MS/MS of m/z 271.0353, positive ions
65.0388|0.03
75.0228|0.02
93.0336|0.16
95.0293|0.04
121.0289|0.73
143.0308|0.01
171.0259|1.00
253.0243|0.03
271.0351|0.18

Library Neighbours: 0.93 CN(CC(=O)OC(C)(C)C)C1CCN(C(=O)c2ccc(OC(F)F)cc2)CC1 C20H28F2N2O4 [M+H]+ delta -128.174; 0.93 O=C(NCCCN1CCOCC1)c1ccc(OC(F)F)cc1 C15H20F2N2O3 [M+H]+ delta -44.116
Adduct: [M+H]+
Neutral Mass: 270.0275
Formula: C11H8F2N2O2S
Smiles: O=C(Nc1nccs1)c1ccc(OC(F)F)cc1
Instrument: Bruker timsTOF Pro 2
Collision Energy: 20/40/60 eV combined
Ccs: 155.6
